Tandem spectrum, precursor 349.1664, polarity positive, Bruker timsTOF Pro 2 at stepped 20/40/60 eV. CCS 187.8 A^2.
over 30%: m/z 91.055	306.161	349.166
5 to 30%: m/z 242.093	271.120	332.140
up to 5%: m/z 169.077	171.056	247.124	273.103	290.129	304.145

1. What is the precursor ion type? [M+H]+
2. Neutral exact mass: 348.1586
3. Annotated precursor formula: C20H21N4O2+
4. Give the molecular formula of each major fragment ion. 306.161 C19H20N3O+; 242.093 C13H12N3O2+; 91.055 C7H7+
5. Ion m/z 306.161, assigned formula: C19H20N3O+
6. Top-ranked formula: C20H20N4O2
7. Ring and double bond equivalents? 13
8. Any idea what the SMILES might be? CN(Cc1ccccc1)C(=O)Cn1cc(C(N)=O)c(-c2ccccc2)n1
9. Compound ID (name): 1-{[benzyl(methyl)carbamoyl]methyl}-3-phenyl-1H-pyrazole-4-carboxamide
